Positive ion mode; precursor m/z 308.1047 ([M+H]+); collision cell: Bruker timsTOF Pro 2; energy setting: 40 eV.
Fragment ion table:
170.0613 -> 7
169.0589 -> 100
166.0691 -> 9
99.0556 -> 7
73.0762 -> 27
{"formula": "C12H16F3N3OS", "smiles": "O=C(NCCN1CCc2sccc2C1)NCC(F)(F)F"}
